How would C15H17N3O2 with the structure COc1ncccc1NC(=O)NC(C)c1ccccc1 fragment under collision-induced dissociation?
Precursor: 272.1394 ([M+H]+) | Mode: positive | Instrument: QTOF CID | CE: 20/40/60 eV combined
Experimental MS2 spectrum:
82.053 14
92.037 8
105.070 16
110.048 62
125.072 21
136.027 37
151.051 100
272.140 30
CCS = 162.5
